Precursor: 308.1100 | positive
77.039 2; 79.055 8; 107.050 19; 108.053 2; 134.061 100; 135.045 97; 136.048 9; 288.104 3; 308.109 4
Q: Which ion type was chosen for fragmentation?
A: [M+H]+
Q: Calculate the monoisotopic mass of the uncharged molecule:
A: 307.1020
Q: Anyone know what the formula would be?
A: C16H15F2NO3
Q: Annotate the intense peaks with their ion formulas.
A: 288.104 C16H15FNO3+; 79.055 C6H7+
Q: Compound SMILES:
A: Cc1cccc(OC(F)F)c1NC(=O)C1CC1c1ccco1
Q: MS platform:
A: Bruker timsTOF Pro 2
Q: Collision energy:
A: 20 eV
Q: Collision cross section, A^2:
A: 162.0
